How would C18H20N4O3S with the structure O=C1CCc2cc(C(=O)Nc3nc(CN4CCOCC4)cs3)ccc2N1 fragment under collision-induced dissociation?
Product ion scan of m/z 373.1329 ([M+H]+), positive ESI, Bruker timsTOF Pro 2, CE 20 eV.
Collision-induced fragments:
Tall (30-100%): 174.056 [C10H8NO2+] / 286.065 [C14H12N3O2S+] / 373.134 [C18H21N4O3S+] | Medium (5-30%): 160.113 / 288.064
Collision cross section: 198.8
